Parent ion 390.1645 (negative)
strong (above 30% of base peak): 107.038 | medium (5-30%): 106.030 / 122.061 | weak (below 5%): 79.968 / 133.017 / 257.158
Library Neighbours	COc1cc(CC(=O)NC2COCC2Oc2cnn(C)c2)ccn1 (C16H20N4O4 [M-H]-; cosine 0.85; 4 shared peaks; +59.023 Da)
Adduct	[M+HCOO]-
Neutral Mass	345.1664
Formula	C16H22F3N3O2
Fragments	122.061 C7H8NO-; 107.038 C6H5NO-
Smiles	COc1ccc(CC(=O)NCC2CCCN(CC(F)(F)F)C2)nc1
Instrument	Bruker timsTOF Pro 2
Collision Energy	60 eV
Ccs	189.2
